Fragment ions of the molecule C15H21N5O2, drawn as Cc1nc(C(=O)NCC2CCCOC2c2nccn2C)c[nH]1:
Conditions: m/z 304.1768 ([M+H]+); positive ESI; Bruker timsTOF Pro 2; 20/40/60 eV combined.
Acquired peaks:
Masse 81.0455, Int. 4 C4H5N2+
Masse 95.0610, Int. 7 C5H7N2+
Masse 96.0685, Int. 3 C5H8N2+
Masse 97.0678, Int. 4
Masse 107.0610, Int. 7 C6H7N2+
Masse 109.0403, Int. 44 C5H5N2O+
Masse 120.0691, Int. 3 C7H8N2+
Masse 121.0765, Int. 8 C7H9N2+
Masse 122.0842, Int. 8 C7H10N2+
Masse 133.0766, Int. 7 C8H9N2+
Masse 134.0840, Int. 4 C8H10N2+
Masse 138.0669, Int. 3 C6H8N3O+
Masse 149.1079, Int. 10 C9H13N2+
Masse 167.1185, Int. 100 C9H15N2O+
Masse 179.1185, Int. 19 C10H15N2O+
Masse 304.1776, Int. 54 C15H22N5O2+
